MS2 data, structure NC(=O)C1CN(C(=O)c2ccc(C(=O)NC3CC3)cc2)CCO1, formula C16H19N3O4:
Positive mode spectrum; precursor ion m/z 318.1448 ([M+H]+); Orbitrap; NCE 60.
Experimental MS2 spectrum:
dominant: m/z 104.026, 160.076, 115.054, 136.016
intermediate: m/z 132.021, 188.071, 133.065, 117.057
